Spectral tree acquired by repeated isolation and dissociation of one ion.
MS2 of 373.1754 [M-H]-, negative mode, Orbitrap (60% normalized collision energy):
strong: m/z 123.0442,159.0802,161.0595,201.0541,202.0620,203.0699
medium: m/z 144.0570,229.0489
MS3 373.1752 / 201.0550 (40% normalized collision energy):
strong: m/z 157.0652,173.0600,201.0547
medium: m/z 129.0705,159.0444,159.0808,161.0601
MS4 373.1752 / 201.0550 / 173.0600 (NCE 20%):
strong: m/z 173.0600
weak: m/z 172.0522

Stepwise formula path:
C20H25N2O5-, minus C8H16N2O2 gives C12H9O3-, minus CO gives C11H9O2-
- What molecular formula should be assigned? C20H26N2O5
- Structure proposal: Cc1c(CC(=O)NCCCN2CCOCC2)c(=O)oc2c(C)c(O)ccc12
- Which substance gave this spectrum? 2-(7-hydroxy-4,8-dimethyl-2-oxo-2H-chromen-3-yl)-N-[3-(4-morpholinyl)propyl]acetamide
